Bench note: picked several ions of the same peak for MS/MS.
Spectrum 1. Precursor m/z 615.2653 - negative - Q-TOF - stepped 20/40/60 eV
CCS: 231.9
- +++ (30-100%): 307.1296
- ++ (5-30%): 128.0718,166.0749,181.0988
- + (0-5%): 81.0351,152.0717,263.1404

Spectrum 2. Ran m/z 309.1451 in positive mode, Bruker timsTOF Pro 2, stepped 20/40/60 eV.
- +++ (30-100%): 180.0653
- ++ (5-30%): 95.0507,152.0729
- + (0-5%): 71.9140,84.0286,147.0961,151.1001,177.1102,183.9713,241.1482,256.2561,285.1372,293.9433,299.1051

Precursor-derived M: 308.1363 from 615.2653 as [2M-H]-, 308.1378 from 309.1451 as [M+H]+.
1. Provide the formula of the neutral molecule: C15H20N2O5
2. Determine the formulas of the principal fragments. from the [2M-H]- precursor, 307.1296 C15H19N2O5-, 181.0988 C9H13N2O2-, 166.0749 C8H10N2O2-, 128.0718 C6H10NO2-
3. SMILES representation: O=C(c1ccc(C)o1)N(C)CC(=O)N1CCCC(C(=O)O)C1
4. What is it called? 1-{2-[N-methyl-1-(5-methylfuran-2-yl)formamido]acetyl}piperidine-3-carboxylic acid
